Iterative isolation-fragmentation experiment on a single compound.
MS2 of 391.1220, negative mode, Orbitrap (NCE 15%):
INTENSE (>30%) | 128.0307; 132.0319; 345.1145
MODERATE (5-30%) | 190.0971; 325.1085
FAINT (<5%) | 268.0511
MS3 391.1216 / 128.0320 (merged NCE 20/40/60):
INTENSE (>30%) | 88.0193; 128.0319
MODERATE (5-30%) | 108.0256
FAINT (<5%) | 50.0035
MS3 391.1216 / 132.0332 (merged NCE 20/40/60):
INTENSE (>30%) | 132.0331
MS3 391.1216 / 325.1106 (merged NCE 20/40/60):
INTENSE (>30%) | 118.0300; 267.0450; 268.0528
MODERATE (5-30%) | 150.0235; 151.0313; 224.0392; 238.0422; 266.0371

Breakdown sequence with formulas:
C18H17F2N4O4-, minus C12H13N3O4 gives C6H4F2N-
C18H17F2N4O4-, minus C11H13F2N2O3 gives C7H4N2O-
C18H17F2N4O4-, minus CH3FO2 gives C17H14FN4O2-
Ion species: [M+HCOO]-
Neutral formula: C17H16F2N4O2
Deduced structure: CN(C)Cc1noc2ccc(NC(=O)Nc3c(F)cccc3F)cc12
